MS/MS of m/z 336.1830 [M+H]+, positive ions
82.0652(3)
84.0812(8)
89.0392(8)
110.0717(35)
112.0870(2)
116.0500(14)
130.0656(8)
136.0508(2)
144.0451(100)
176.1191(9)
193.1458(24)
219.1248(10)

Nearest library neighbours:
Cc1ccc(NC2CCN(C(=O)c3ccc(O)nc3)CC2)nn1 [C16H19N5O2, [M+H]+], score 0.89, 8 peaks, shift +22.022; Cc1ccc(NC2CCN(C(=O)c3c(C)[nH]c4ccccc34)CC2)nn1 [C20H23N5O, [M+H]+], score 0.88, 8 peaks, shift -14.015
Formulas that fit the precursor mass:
C16H22FN5O2 (-0.1 ppm), C19H21N5O (+3.3 ppm), C14H27FN3O3P (-5.0 ppm); 25 CHNOPSFCl formulas within 10 ppm
Anyone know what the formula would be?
C19H21N5O
Contained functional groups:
amide; benzene ring; indole; piperidine
Q: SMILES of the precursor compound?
Cc1ccc(NC2CCN(C(=O)c3cc4ccccc4[nH]3)CC2)nn1
Instrument:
Bruker timsTOF Pro 2
CE:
40 eV
CCS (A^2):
182.2
